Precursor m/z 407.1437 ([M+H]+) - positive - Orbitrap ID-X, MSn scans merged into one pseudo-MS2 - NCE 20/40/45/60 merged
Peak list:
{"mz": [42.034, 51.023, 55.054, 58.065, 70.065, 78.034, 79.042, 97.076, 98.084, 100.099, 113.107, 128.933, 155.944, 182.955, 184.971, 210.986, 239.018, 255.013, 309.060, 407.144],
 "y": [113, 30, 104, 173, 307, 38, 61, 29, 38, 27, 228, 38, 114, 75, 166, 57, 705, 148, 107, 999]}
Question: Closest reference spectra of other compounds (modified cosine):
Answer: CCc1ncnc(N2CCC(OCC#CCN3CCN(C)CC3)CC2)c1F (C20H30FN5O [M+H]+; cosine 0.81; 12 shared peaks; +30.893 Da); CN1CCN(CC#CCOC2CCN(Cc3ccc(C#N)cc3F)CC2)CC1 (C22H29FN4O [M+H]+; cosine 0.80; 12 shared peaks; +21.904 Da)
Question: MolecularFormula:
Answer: C19H27BrN4O
Question: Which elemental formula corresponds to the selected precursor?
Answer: C19H28BrN4O+
Question: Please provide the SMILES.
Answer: CN1CCN(CC#CCOC2CCN(c3ccncc3Br)CC2)CC1
